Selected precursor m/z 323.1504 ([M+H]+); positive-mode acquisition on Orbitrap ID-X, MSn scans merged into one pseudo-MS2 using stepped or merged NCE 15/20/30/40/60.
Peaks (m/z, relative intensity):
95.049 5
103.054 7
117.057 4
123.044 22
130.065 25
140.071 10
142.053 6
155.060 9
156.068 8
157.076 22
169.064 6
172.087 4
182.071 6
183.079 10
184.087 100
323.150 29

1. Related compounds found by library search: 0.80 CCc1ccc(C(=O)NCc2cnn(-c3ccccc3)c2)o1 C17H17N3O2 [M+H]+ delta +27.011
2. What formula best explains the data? C18H18N4O2
3. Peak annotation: 184.087 C11H10N3+, 157.076 C10H9N2+, 140.071 C7H10NO2+, 130.065 C9H8N+, 123.044 C7H7O2+
4. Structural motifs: amide, pyridine, furan, imidazole
5. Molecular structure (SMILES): c1(C)cc(C(=O)N2CCc3[nH]cnc3C2c2cccnc2)oc1C
